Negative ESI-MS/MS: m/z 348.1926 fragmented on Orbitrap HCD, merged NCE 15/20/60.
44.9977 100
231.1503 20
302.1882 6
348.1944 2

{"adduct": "[M+HCOO]-", "candidate_formulas": "C17H25N3O2 (-0.9 ppm), C12H26ClN7 (+1.9 ppm), C10H25N9S (-3.2 ppm), C12H25F4N3O (+3.4 ppm), C14H26FN3O3 (-4.7 ppm); 6 CHNOPSFCl formulas within 5 ppm", "formula": "C17H25N3O2", "fragments": "302.1882 C17H24N3O2-; 231.1503 C14H19N2O-", "smiles": "c1ccc(CN(CCC(N)=O)C(=O)NC2CCCCC2)cc1"}
